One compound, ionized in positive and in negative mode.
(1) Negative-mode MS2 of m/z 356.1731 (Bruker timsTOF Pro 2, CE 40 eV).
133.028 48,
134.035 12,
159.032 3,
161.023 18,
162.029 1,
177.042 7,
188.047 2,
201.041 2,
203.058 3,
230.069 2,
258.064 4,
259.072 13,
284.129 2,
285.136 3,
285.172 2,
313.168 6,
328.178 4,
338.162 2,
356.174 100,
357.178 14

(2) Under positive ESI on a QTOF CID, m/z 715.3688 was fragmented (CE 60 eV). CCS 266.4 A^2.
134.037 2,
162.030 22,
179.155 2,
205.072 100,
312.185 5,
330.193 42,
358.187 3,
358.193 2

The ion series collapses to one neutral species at 357.1804 from 356.1731 as [M-H]-, 357.1808 from 715.3688 as [2M+H]+.
FORMULA	C18H23N5O3
FRAGMENTS	from the [M-H]- precursor, 328.178 C17H22N5O2-, 313.168 C17H21N4O2-, 259.072 C11H9N5O3-, 258.064 C11H8N5O3-, 177.042 C7H5N4O2-
NAME	3-(cyclohexylmethyl)-4-{2-oxo-1H,2H,3H-imidazo[4,5-b]pyridine-5-carbonyl}piperazin-2-one
SMILES	O=C1NCCN(C(=O)c2ccc3[nH]c(=O)[nH]c3n2)C1CC1CCCCC1
